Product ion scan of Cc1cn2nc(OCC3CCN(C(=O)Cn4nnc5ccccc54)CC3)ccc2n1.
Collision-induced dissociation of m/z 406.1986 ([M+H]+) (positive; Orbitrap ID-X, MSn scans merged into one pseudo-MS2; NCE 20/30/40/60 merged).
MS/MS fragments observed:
**large** 98.096, 104.049, 132.044, 134.047, 150.066, 162.066, 229.134, 406.198
**medium** 51.023, 54.034, 77.038, 95.049, 96.080, 105.045, 133.040, 138.091, 190.061, 200.095, 257.140, 309.110
